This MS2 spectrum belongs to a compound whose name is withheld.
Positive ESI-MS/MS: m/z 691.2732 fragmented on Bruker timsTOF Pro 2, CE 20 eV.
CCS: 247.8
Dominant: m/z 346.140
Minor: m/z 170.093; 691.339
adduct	[2M+H]+
formula	C17H19N3O5
smiles	c1cc(CC(=O)NC2COCC2Oc2cn[nH]c2)cc2c1OCCO2
name	2-(2,3-dihydro-1,4-benzodioxin-6-yl)-N-[(3S,4S)-4-(1H-pyrazol-4-yloxy)oxolan-3-yl]acetamide
